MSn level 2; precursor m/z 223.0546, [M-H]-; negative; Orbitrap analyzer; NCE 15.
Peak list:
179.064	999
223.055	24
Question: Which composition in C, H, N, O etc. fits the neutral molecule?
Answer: C10H12N2O2S
Question: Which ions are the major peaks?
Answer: 179.064 C9H11N2S-
Question: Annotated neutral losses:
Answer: CO2 (carbon dioxide) to 179.064
Question: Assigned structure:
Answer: CC(C)c1nn(C)c2sc(C(=O)O)cc12
Question: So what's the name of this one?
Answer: 1-methyl-3-(propan-2-yl)-1H-thieno[2,3-c]pyrazole-5-carboxylic acid
